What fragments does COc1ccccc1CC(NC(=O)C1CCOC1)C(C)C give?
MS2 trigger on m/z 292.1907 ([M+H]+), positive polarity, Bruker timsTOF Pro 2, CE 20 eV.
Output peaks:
mz,intensity
91.0542,4
99.0442,8
116.0710,16
121.0653,100
177.1280,3
194.1545,8
292.1912,36
